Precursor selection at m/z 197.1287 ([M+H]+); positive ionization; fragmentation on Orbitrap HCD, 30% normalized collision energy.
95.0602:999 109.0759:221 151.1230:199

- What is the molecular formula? C10H16N2O2
- Interpreted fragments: 151.1230 C9H15N2+; 95.0602 C5H7N2+
- Which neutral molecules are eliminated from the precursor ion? CH2O2 (formic acid (or H2O + CO)) to 151.1230
- In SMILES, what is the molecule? CC(C)(C)Cc1cn[nH]c1CC(=O)O
